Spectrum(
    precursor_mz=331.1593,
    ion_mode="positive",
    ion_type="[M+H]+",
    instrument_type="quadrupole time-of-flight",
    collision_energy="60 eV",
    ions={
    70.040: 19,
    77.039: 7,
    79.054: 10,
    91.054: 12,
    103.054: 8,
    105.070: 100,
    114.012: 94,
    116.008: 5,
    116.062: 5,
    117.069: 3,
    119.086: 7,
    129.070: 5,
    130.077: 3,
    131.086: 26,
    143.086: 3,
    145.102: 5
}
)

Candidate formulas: C12H26O10 (-1.7 ppm), C17H22N4OS (+1.8 ppm), C14H28F2O2S2 (+6.5 ppm); 46 CHNOPSFCl formulas within 10 ppm. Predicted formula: C17H22N4OS. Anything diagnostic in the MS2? 91.054 = benzyl/tropylium; 77.039 = phenyl. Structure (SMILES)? Cc1ccc(CC2CCCN(C(=O)CSc3nnc[nH]3)C2)cc1.
